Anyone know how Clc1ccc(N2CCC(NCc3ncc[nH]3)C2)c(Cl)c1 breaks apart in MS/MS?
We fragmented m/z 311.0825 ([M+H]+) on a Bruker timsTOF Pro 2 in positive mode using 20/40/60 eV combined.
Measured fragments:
ABUNDANT [> 30 %] | 214.0196 [C10H10Cl2N+]	231.0456 [C10H13Cl2N2+]	311.0830 [C14H17Cl2N4+]
LESS ABUNDANT [5–30 %] | 81.0457 [C4H5N2+]	144.9613 [C6H3Cl2+]	171.9721 [C7H4Cl2N+]	173.9878 [C7H6Cl2N+]	177.0351 [C10H8ClN+]	212.0036 [C10H8Cl2N+]	243.0461 [C11H13Cl2N2+]
LOW ABUNDANCE [≤ 5 %] | 82.0661 [C5H8N+]	151.0191 [C8H6ClN+]	172.9700
Collision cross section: 167.0
